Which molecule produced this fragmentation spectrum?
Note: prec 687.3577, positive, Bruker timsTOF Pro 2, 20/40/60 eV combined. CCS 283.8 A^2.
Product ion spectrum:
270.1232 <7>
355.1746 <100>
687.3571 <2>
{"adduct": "[2M+Na]+", "formula": "C17H24N4O3", "groups": "tertiary amine; pyridine; morpholine", "smiles": "CCC(C)Cc1nc(-c2cc(CN3CCOCC3)c[nH]c2=O)no1"}
